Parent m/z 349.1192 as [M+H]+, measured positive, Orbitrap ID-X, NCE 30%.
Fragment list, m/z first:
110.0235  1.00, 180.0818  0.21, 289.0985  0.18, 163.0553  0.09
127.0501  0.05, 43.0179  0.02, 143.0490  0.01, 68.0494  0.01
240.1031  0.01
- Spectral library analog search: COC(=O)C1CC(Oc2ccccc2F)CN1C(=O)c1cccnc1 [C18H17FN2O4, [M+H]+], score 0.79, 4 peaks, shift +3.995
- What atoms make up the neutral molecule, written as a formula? C17H17FN2O5
- Connectivity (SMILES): COC(=O)C1CC(Oc2ccccc2F)CN1C(=O)c1cc(C)on1
